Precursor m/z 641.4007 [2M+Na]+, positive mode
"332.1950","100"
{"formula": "C16H27N3O3", "fragments": "332.1950 C16H27N3NaO3+", "rdbe": "5", "instrument": "Bruker timsTOF Pro 2", "collision_energy": "40 eV", "ccs": "265.9"}
